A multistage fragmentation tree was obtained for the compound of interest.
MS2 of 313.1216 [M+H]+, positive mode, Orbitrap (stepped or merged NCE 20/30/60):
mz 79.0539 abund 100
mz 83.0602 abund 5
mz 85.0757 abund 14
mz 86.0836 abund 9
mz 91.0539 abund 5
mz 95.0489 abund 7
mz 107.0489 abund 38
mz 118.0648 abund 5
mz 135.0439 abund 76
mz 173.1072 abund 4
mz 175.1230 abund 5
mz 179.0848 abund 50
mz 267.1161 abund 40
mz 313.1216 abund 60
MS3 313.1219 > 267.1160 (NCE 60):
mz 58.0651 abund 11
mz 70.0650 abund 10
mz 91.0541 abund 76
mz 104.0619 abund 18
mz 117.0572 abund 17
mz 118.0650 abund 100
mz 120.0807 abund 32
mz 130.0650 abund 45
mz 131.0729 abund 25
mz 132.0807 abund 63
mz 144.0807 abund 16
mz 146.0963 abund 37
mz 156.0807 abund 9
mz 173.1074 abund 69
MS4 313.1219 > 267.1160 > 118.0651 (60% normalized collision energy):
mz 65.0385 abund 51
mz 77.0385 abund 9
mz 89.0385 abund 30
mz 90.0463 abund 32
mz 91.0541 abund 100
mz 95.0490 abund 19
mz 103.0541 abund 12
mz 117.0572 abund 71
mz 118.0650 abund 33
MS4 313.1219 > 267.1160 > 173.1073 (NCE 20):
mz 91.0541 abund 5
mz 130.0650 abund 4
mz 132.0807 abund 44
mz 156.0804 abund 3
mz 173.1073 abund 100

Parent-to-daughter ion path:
C14H21N2O4S+ -(CH2O2)-> C13H19N2O2S+ -(C5H11NO2S)-> C8H8N+
C14H21N2O4S+ -(CH2O2)-> C13H19N2O2S+ -(C2H6O2S)-> C11H13N2+
Question: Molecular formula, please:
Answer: C14H20N2O4S
Question: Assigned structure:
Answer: C1CN(C(C(=O)O)c2ccccc2)CCN1S(=O)(=O)CC
